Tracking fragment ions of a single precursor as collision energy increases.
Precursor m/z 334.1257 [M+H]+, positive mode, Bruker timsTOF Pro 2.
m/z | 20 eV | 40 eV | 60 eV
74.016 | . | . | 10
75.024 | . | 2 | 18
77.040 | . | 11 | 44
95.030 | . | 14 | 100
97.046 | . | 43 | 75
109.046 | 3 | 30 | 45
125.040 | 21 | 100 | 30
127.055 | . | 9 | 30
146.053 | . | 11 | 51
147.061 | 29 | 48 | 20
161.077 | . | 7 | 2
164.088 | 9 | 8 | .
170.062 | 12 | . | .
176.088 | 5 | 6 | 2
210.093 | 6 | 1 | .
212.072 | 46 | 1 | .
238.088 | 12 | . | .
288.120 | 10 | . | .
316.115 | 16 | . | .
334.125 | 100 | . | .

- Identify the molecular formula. C18H17F2NO3
- SMILES: O=C(COc1ccccc1F)N1CC(O)CC1c1ccc(F)cc1
